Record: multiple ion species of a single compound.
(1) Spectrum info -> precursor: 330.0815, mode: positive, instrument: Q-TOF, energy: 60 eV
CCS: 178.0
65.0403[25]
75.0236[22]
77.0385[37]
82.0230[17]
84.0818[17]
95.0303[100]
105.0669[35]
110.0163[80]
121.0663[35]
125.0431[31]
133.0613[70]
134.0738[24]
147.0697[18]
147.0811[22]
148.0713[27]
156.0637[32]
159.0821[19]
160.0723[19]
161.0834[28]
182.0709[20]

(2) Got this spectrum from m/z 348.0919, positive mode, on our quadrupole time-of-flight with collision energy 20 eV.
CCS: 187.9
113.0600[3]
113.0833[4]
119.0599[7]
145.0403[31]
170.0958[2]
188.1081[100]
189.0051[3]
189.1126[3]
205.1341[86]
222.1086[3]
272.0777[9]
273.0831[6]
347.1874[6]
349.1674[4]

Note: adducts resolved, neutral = 347.0848 from 330.0815 as [M+H-H2O]+, 347.0846 from 348.0919 as [M+H]+.
1. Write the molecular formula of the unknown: C14H18FNO6S
2. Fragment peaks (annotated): from the [M+H]+ precursor, 272.0777 C12H15FNO3S+, 113.0833 C6H11NO+
3. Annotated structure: COc1ccc(S(=O)(=O)NCC2(C(=O)O)CCOCC2)cc1F
